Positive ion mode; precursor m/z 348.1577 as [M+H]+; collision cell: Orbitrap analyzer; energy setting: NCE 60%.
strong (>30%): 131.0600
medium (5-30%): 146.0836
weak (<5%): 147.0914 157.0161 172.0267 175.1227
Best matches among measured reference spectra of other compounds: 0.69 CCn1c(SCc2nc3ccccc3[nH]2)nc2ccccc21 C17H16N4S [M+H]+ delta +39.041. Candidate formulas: C16H26ClNO5 (+1.4 ppm), C17H22ClN5O (-2.5 ppm), C18H17N7O (+2.8 ppm), C14H22FN3O6 (+3.3 ppm), C10H27ClN5O4P (+4.3 ppm); 32 CHNOPSFCl formulas within 5 ppm. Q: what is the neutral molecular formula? C17H22ClN5O. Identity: 4-chloro-N'-[4-(diethylamino)benzylidene]-1,3-dimethyl-1H-pyrazole-5-carbohydrazide. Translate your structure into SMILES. CCN(CC)c1ccc(C=NNC(=O)c2c(Cl)c(C)nn2C)cc1.
